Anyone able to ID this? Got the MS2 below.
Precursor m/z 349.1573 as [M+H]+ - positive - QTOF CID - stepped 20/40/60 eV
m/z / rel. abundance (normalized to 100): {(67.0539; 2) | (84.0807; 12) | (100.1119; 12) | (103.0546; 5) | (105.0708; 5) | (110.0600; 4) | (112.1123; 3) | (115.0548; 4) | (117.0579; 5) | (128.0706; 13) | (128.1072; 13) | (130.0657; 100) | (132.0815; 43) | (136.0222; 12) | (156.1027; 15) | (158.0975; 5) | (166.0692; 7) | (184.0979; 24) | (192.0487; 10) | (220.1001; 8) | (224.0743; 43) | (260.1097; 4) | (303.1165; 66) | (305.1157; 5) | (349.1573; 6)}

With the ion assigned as [M+H]+, the free molecule has mass 349.1573 - 1.0073 = 348.1500.
Of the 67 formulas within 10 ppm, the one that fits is C18H24N2O3S (-2.1 ppm, RDBE 8).
Fragments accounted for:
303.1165 C16H19N2O2S+, loss of ethanol (C2H6O)
184.0979 C9H14NO3+, loss of C9H11NS
156.1027 C8H14NO2+, loss of C10H11NOS
132.0815 C9H10N+, loss of C9H15NO3S
130.0657 C9H8N+, loss of C9H17NO3S
Structural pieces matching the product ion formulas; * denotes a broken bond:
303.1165 *C(=O)N1CCC(C(=O)N2CCCSc3ccccc32)CC1
184.0979 *C(=O)C1CCN(C(=O)OCC)CC1
156.1027 *C1CCN(C(=O)OCC)CC1
Output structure CCOC(=O)N1CCC(C(=O)N2CCCSc3ccccc32)CC1, formula C18H24N2O3S.
